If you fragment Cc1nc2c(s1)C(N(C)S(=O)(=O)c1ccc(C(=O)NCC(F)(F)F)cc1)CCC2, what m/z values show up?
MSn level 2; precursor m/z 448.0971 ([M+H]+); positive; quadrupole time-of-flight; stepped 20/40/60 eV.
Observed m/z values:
448.099 100 C18H21F3N3O3S2+
167.064 25 C8H11N2S+
153.055 24
154.057 17
152.054 12
182.088 9
139.033 6
181.080 4
198.023 2 C8H8NO3S+
126.038 2 C6H8NS+
